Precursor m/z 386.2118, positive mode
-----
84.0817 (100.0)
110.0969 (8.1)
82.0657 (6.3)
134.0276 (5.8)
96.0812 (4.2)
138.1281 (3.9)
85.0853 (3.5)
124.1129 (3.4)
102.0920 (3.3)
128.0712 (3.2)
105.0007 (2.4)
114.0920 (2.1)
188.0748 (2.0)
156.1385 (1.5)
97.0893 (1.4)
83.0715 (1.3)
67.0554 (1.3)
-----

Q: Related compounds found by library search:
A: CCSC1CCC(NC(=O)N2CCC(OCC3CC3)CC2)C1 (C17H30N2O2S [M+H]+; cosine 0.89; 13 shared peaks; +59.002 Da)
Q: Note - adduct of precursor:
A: [M+H]+
Q: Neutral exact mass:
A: 385.2035
Q: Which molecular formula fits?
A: C18H31N3O4S
Q: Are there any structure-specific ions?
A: 84.0817 = tetrahydropyridinium (piperidine type)
Q: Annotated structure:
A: O=C(NC1CCCN(S(=O)(=O)C2CC2)C1)N1CCCC(OC2CCC2)C1
Q: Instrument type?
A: Bruker timsTOF Pro 2
Q: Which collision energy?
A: 60 eV
Q: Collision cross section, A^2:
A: 188.3
